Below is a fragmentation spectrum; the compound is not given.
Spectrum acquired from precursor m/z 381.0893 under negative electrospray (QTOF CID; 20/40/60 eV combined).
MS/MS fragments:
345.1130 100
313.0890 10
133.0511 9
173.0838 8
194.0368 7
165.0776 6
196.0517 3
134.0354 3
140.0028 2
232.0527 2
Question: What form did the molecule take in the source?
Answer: [M+Cl]-
Question: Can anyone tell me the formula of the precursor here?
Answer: C17H19Cl2N4O2-
Question: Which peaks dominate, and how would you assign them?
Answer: 345.1130 C17H18ClN4O2-; 173.0838 C9H9N4-; 165.0776 C7H9N4O-; 134.0354 C6H4N3O-; 133.0511 C6H5N4-
Question: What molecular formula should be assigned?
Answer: C17H19ClN4O2
Question: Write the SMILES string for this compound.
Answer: COC1CC(c2ncn[nH]2)N(CC2=Cc3cc(Cl)ccc3OC2)C1
Question: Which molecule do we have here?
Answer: 5-[(2S,4R)-1-[(6-chloro-2H-chromen-3-yl)methyl]-4-methoxypyrrolidin-2-yl]-1H-1,2,4-triazole
